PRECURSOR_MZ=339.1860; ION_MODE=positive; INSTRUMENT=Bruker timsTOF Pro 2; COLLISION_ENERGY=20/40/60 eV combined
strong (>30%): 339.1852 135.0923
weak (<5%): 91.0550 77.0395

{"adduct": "[M+H]+", "formula": "C16H26N4O2S", "fragments": "135.0923 C8H11N2+", "groups": "tertiary amine; sulfonamide; pyrazole", "name": "1-(cyclopropanesulfonyl)-4-({4H,5H,6H,7H-pyrazolo[1,5-a]pyridin-2-yl}methyl)-1,4-diazepane", "smiles": "O=S(=O)(C1CC1)N1CCCN(Cc2cc3n(n2)CCCC3)CC1"}
